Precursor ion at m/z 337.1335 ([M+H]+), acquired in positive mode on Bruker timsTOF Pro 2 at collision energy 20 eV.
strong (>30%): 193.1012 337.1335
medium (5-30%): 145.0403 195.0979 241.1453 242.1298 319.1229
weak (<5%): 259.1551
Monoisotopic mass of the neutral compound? 336.1256. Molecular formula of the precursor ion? C15H21N4O3S+. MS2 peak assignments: 319.1229 C15H19N4O2S+, 259.1551 C14H19N4O+, 242.1298 C14H16N3O+, 241.1453 C14H17N4+, 145.0403 C8H5N2O+. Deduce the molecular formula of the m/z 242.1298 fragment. C14H16N3O+. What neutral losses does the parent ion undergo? H2O (water) to 319.1229. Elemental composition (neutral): C15H20N4O3S. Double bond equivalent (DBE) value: 8. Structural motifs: amide, sulfonamide, benzene ring, piperidine, pyrazole. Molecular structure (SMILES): c12ccccc1[nH]nc2C(=O)N1CCCCC1CNS(C)(=O)=O.
